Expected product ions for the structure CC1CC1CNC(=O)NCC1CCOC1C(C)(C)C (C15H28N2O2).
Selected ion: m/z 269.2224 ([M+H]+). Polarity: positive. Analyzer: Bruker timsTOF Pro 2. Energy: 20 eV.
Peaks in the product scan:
strong (>30%): 158.1550 [C9H20NO+] 269.2238 [C15H29N2O2+]
medium (5-30%): 86.0978 [C5H12N+] 123.1179 [C9H15+] 129.1031 [C6H13N2O+] 141.1031 [C7H13N2O+] 184.1342 [C10H18NO2+]
weak (<5%): 201.1603 [C10H21N2O2+]
